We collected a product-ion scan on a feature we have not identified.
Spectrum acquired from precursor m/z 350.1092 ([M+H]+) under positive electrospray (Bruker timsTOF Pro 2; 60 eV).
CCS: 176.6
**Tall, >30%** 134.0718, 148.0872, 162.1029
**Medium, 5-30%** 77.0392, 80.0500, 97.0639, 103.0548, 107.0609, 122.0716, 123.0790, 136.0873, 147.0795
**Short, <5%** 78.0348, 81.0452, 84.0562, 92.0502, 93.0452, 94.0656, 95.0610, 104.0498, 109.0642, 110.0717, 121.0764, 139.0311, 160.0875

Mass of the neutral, [M+H]+ basis: 350.1092 - 1.0073 = 349.1019 Da
86 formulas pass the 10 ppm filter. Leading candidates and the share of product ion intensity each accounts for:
C14H15N5O6 -0.9 ppm, 100%
C17H20ClN3OS +1.0 ppm, 100%
C23H12FN3 +1.1 ppm, 100%
C13H10F3N9 +2.3 ppm, 100%
Equally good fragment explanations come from C17H20ClN3OS and C14H15N5O6. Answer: C17H20ClN3OS, with +1.0 ppm error and RDBE 9.
Formulas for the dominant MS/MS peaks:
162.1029 C9H12N3+, loss of C8H9ClOS
148.0872 C8H10N3+, loss of C9H11ClOS
136.0873 C7H10N3+, loss of C10H11ClOS
134.0718 C7H8N3+, loss of C10H13ClOS
122.0716 C6H8N3+, loss of C11H13ClOS
107.0609 C6H7N2+, loss of C11H14ClNOS
103.0548 C8H7+, loss of C9H14ClN3OS
93.0452 C5H5N2+, loss of C12H16ClNOS
77.0392 C6H5+, loss of C11H16ClN3OS; phenyl
Structural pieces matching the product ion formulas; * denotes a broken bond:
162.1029 *Cc1nnc(C2CC2)n1C1CC1
148.0872 *c1nnc(C2CC2)n1C1CC1
103.0548 *c1ccc(C(*)C)cc1
77.0392 *c1ccc(*)cc1
The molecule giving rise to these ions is CC(c1ccc(Cl)cc1)S(=O)Cc1nnc(C2CC2)n1C1CC1 (C17H20ClN3OS).
